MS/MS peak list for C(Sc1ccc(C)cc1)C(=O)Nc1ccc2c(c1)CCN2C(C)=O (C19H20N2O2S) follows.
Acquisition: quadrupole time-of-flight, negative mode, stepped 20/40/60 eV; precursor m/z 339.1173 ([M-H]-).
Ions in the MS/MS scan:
| m/z | rel. int. |
|---|---|
| 123.028 | 73 |
| 137.043 | 16 |
| 159.057 | 17 |
| 163.022 | 17 |
| 201.068 | 15 |
| 206.065 | 11 |
| 339.118 | 100 |
Collision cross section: 192.3
